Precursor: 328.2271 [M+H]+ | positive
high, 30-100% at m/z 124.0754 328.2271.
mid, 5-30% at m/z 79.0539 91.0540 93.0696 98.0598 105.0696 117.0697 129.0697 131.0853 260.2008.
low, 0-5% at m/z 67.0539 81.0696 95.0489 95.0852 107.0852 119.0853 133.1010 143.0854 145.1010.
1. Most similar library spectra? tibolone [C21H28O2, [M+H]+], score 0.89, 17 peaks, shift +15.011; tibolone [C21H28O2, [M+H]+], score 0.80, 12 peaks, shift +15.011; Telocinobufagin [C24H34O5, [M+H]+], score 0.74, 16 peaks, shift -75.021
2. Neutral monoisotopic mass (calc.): 327.2198
3. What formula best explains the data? C21H29NO2
4. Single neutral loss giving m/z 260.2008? C4H4O
5. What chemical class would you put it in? Estrane steroids
6. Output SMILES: C#CC1(O)CCC2C3CCC4=CC(=NO)CCC4C3CCC21CC
7. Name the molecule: Norelgestromin
8. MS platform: Orbitrap ID-X
9. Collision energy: merged NCE 20/45/60
